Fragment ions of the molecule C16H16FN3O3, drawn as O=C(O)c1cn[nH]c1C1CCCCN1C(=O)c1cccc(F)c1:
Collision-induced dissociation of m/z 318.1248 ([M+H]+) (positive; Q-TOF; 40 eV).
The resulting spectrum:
mz <- c(95.030, 123.025, 133.076, 160.088, 161.071)
intensity <- c(33, 100, 8, 8, 11)
label <- c("C6H4F+", "C7H4FO+", "C8H9N2+", NA, "C9H9N2O+")
CCS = 168.8
